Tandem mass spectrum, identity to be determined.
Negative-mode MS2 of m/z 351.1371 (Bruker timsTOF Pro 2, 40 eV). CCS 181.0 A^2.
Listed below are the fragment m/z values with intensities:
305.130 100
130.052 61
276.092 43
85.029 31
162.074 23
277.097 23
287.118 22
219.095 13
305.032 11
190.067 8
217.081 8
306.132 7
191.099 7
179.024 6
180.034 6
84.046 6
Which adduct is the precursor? [M+HCOO]-
Based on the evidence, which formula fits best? C16H19FN2O3
SMILES: Cn1cc(CCNC(=O)C2(O)CCOC2)c2ccc(F)cc21
